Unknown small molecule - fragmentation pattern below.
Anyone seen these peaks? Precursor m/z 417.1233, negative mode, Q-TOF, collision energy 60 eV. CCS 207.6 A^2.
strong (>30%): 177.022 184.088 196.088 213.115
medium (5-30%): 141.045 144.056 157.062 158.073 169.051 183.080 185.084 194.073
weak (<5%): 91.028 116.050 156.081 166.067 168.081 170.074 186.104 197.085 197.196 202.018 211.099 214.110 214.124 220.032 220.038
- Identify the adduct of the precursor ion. [M-H]-
- Calc. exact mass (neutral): 418.1309
- Which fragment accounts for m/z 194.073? C12H8N3-
- Molecular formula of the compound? C22H19ClN6O
- Name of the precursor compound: 5-{1-[5-(2-chlorophenyl)-1H-pyrazole-3-carbonyl]pyrrolidin-2-yl}-3-phenyl-1H-1,2,4-triazole
- Putative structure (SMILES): O=C(c1cc(-c2ccccc2Cl)[nH]n1)N1CCCC1c1nc(-c2ccccc2)n[nH]1
